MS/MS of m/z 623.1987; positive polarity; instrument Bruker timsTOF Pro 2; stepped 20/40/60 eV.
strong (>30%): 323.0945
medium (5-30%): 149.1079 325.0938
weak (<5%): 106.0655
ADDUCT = [2M+Na]+
FORMULA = C15H16N4OS
FRAGMENTS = 323.0945 C15H16N4NaOS+; 149.1079 C9H13N2+; 106.0655 C7H8N+
GROUPS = tertiary amine, pyridine, thiophene
SMILES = CC(c1ccccn1)N(C)Cc1nnc(-c2cccs2)o1
